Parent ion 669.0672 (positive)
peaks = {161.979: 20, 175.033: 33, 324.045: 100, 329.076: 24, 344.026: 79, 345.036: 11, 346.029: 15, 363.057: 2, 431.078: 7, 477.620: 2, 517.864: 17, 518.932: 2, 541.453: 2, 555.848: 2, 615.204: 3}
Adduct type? [2M+Na]+
Composition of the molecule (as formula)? C15H14ClNO3S
MS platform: Bruker timsTOF Pro 2
CE: 20 eV
CCS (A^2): 239.5
